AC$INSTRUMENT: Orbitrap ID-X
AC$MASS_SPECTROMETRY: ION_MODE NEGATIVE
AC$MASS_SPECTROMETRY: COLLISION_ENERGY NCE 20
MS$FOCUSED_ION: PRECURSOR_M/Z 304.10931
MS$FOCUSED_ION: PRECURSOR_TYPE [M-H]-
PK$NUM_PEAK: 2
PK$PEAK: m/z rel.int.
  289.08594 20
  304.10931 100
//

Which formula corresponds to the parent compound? C18H15N3O2
Loss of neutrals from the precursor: CH3 (a methyl radical) to 289.08594
Which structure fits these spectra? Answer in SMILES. COc1ccc(-c2n[nH]c3c2cnc2ccc(OC)cc23)cc1
